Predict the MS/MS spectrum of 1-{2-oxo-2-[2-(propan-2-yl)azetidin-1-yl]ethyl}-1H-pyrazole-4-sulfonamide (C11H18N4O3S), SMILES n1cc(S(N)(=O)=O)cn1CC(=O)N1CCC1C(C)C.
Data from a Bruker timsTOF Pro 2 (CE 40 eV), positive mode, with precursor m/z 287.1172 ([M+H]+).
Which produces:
79.055:0.06
81.046:0.05
81.071:0.08
83.087:0.05
84.082:0.03
94.066:0.02
96.082:0.03
98.097:0.07
111.105:0.02
112.113:0.07
126.092:0.04
145.007:0.17
160.018:1.00
188.013:0.10
